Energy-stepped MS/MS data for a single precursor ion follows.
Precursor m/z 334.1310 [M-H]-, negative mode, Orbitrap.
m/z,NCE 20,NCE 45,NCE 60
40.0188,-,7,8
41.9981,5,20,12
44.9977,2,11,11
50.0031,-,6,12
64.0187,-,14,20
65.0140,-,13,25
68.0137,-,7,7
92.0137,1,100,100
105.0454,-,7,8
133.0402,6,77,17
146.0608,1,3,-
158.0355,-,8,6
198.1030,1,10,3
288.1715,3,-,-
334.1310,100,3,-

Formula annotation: C18H17N5O2
Suggested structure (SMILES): CC(C)n1ncc2ccc(NC(=O)c3cc(-c4ccco4)[nH]n3)cc21
